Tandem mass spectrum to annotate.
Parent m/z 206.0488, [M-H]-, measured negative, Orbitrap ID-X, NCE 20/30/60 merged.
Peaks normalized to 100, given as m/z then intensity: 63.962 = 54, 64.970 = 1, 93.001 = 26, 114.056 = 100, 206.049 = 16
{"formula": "C7H13NO4S", "name": "N-(ethylsulfonyl)-DL-proline", "smiles": "CCS(=O)(=O)N1CCCC1C(=O)O"}
